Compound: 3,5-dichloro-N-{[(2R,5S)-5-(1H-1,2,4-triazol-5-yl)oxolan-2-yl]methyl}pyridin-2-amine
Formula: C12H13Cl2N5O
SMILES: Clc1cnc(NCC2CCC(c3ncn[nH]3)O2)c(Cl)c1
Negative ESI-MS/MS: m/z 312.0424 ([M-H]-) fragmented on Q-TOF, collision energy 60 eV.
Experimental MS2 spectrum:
Tall, 30-100%: 108.0572 [C5H6N3-] 124.9911 [C5H2ClN2-] | Medium, 5-30%: 107.0493 160.9676 [C5H3Cl2N2-] | Short, 0-5%: 81.0345 [C5H5O-] 89.0155 94.0416 [C4H4N3-] 96.0205 [C3H2N3O-]
CCS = 167.1
